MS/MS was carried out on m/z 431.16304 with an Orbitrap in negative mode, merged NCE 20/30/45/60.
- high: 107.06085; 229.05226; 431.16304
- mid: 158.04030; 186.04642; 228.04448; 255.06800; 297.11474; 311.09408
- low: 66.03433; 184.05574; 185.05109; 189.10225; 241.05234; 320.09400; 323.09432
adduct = [M-H]-
precursor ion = C23H20FN6O2-
fragments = 186.04642 C10H5FN3-, 107.06085 C6H7N2-, 66.03433 C4H4N-
formula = C23H21FN6O2
smiles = Cc1cccc(NC(=O)C2CCCN(c3ncnc4onc(-c5ccc(F)cc5)c34)C2)n1
